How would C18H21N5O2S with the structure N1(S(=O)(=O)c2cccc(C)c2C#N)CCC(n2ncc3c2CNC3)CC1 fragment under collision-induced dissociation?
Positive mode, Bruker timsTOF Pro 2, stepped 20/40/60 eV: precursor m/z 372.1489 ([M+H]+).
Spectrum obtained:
80.0495[30] "C5H6N+"; 89.0384[16] "C7H5+"; 116.0497[56] "C8H6N+"; 164.0166[15] "C8H6NOS+"; 175.1106[12]; 180.0121[17] "C8H6NO2S+"; 209.0382[11] "C9H9N2O2S+"; 261.0693[62] "C13H13N2O2S+"; 263.0814[23]; 372.1494[100] "C18H22N5O2S+"
